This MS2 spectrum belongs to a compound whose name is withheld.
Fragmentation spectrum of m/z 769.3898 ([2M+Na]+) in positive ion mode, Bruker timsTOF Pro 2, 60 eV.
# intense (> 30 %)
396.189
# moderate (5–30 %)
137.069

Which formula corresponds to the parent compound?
C20H27N3O4
Connectivity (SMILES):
NC(=O)C1CCN(C(=O)NCC2(c3ccc4c(c3)OCO4)CCCCC2)C1
